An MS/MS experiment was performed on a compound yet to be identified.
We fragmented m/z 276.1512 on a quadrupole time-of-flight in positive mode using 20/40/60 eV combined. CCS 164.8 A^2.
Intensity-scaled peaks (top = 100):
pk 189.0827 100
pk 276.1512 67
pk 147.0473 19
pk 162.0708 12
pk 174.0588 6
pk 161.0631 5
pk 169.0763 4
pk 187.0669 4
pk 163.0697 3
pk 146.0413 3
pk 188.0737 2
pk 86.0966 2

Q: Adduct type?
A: [M+H]+
Q: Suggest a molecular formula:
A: C15H18FN3O
Q: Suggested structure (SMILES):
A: CCN(C)C(=O)C(C)Nc1ccnc2cc(F)ccc12
